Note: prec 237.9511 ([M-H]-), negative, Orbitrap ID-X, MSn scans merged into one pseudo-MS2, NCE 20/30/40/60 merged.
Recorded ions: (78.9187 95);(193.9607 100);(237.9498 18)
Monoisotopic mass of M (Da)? 238.9582. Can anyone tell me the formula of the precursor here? C9H5BrNO2-. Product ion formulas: 193.9607 C8H5BrN-, 78.9187 Br-. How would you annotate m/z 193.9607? C8H5BrN-. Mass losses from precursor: CO2 (carbon dioxide) to 193.9607. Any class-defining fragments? 78.9187 = bromide. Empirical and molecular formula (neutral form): C9H6BrNO2. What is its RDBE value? 7. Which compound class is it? Indoles and derivatives. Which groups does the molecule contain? carboxylic acid; benzene ring; indole; aryl bromide. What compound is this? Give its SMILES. O=C(O)c1c[nH]c2cc(Br)ccc12.
